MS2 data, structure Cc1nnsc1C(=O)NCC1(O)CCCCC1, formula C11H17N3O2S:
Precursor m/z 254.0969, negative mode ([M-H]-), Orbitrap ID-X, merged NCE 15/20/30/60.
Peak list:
abundant [>30%] at m/z 70.9956; 154.0869 [C8H12NO2-].
less abundant [5-30%] at m/z 254.0963 [C11H16N3O2S-]; 41.9981 [CNO-].
